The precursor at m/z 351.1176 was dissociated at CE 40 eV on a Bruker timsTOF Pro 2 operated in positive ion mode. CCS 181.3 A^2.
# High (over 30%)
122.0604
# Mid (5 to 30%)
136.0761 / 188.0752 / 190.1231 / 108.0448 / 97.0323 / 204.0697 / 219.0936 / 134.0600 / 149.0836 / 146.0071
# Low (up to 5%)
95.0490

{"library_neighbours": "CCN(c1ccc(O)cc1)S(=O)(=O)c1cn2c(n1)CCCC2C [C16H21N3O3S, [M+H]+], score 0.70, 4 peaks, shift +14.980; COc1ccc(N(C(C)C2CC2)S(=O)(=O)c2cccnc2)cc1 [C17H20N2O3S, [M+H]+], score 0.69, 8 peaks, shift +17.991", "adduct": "[M+H]+", "candidate_formulas": "C7H15ClF4N10 (-0.7 ppm), C17H19FN2O3S (+0.8 ppm), C8H24FN6O2PS2 (-5.9 ppm), C13H19FN2O8 (-6.3 ppm), C12H23ClF3N2O2P (-9.9 ppm); 101 CHNOPSFCl formulas within 10 ppm", "formula": "C17H19FN2O3S", "fragments": "190.1231 C12H16NO+; 149.0836 C9H11NO+; 122.0604 C7H8NO+", "rdbe": "9", "smiles": "COc1ccc(N(C(C)C2CC2)S(=O)(=O)c2cncc(F)c2)cc1"}
